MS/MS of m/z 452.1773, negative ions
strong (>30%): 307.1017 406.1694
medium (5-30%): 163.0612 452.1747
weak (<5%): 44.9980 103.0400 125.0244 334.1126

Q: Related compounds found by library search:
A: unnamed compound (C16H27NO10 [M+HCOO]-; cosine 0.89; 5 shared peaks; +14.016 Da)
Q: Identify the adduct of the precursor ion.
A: [M+HCOO]-
Q: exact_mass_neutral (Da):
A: 407.1791
Q: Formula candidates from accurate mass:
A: C17H29NO10 (-0.1 ppm), C14H29F3N3O5P (-1.5 ppm), C18H25N5O6 (-3.4 ppm); 50 CHNOPSFCl formulas within 5 ppm
Q: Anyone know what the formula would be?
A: C17H29NO10
Q: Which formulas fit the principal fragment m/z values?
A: 163.0612 C6H11O5-; 125.0244 C6H5O3-; 103.0400 C4H7O3-; 44.9980 CHO2-
Q: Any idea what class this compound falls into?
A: Carbohydrates and carbohydrate conjugates
Q: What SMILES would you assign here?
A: CC(C)C(C#N)OC1OC(COC2OC(C)C(O)C(O)C2O)C(O)C(O)C1O
Q: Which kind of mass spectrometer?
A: Orbitrap ID-X
Q: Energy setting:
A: NCE 15
